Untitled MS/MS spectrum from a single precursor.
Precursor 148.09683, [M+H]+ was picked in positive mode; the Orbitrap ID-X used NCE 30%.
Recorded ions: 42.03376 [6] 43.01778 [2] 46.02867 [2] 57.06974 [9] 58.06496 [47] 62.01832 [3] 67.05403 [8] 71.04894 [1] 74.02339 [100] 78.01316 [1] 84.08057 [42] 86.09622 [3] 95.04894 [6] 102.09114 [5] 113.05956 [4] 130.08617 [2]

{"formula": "C6H13NO3", "name": "Hydroxyisoleucine", "smiles": "CC(O)C(C)C(N)C(=O)O", "reported_from": "Trigonella foenum-graecum"}
